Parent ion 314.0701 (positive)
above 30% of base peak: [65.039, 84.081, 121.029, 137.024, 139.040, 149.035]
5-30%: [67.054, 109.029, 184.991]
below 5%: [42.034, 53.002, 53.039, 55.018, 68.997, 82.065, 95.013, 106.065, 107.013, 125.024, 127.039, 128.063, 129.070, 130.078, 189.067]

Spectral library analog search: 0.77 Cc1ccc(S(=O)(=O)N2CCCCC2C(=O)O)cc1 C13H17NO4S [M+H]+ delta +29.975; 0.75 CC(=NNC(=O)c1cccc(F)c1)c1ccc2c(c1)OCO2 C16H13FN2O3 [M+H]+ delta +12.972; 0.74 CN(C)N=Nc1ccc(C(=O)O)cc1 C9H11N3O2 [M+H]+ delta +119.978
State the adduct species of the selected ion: [M+H]+
Exact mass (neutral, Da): 313.0620
Formula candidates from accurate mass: C11H15ClF3N3S (+0.3 ppm), C11H9F2N5O4 (+1.8 ppm), C13H15NO6S (+2.6 ppm); 30 CHNOPSFCl formulas within 5 ppm
Best-fit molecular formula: C13H15NO6S
Major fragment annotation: 184.991 C7H5O4S+, 121.029 C7H5O2+, 109.029 C6H5O2+, 95.013 C5H3O2+, 84.081 C5H10N+, 68.997 C3HO2+, 67.054 C5H7+, 65.039 C5H5+
Groups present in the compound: carboxylic acid; sulfonamide; benzene ring; pyrrolidine
Propose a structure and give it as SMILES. CC1CCC(C(=O)O)N1S(=O)(=O)c1ccc2c(c1)OCO2
MS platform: Orbitrap ID-X
CE: NCE 60%
